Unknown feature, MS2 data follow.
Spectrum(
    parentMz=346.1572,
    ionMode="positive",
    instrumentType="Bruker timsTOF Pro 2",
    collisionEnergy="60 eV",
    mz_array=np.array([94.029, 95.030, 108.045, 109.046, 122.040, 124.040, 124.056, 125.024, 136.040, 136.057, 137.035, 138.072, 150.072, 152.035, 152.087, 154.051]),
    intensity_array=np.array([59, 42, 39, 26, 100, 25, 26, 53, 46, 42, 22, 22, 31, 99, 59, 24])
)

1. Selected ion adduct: [M+H]+
2. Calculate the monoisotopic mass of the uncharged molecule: 345.1489
3. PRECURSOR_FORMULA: C18H21FN3O3+
4. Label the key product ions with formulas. 152.087 C9H11FN+, 152.035 C7H6NO3+, 150.072 C9H9FN+, 136.057 C8H7FN+, 122.040 C7H5FN+, 108.045 C6H6NO+, 95.030 C6H4F+, 94.029 C5H4NO+
5. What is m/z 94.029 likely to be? C5H4NO+
6. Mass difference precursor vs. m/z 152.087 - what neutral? C9H10N2O3
7. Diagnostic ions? 109.046 = fluorobenzyl
8. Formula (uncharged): C18H20FN3O3
9. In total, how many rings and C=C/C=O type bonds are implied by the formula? 10
10. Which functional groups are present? amide, methoxy, aniline nitrogen, benzene ring, pyridine, piperazine, aryl fluoride
11. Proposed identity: 5-[4-(2-fluorophenyl)-2-methylpiperazine-1-carbonyl]-4-methoxy-1,2-dihydropyridin-2-one
12. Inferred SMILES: COc1cc(=O)[nH]cc1C(=O)N1CCN(c2ccccc2F)CC1C
